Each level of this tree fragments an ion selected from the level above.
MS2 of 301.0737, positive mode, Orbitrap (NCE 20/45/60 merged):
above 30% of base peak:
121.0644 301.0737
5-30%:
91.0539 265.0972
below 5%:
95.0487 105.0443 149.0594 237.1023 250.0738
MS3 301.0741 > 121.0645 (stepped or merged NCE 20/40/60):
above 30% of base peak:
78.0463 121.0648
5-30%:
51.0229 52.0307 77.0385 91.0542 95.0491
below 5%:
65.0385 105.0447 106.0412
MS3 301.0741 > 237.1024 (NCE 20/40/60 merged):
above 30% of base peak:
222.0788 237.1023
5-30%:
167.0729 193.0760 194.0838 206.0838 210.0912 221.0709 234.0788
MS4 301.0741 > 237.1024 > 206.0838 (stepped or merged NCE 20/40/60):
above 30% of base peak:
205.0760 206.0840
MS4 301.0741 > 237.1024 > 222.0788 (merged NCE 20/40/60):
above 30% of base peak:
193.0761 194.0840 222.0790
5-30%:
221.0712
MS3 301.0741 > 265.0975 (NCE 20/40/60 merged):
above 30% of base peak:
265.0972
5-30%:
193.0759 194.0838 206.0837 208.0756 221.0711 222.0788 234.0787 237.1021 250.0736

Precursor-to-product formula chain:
C16H14ClN2O2+ -(C8H5ClN2O)-> C8H9O+
C16H14ClN2O2+ -(CHClO)-> C15H13N2O+ -(CH3O)-> C14H10N2+
C16H14ClN2O2+ -(CHClO)-> C15H13N2O+ -(CH3)-> C14H10N2O+
C16H14ClN2O2+ -(ClH)-> C16H13N2O2+
{"adduct": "[M+H]+", "formula": "C16H13ClN2O2", "smiles": "COc1ccc(C(=O)Cn2c(Cl)nc3ccccc32)cc1"}
